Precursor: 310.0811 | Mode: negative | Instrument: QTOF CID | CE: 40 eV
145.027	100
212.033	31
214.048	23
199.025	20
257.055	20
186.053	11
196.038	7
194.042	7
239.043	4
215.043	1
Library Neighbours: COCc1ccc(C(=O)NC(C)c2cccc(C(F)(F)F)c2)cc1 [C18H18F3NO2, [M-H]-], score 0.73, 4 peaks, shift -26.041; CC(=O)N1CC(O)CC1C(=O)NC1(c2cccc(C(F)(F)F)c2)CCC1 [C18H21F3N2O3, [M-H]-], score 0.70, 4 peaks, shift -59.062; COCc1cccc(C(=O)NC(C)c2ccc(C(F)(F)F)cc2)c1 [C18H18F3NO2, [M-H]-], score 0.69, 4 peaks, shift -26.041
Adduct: [M-H]-
Candidate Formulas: C14H12F3N3O2 (+0.7 ppm), C10H19FN3O3PS (+4.8 ppm), C8H17ClF3N3O4 (+7.7 ppm), C10H8F3N9 (+9.3 ppm), C9H19ClN5O3P (-9.7 ppm); 52 CHNOPSFCl formulas within 10 ppm
Formula: C14H12F3N3O2
Groups: imide; nitrile; urea; benzene ring; trifluoromethyl
Smiles: FC(F)(F)c1ccc(C2CC(=O)N(CCC#N)C(=O)N2)cc1
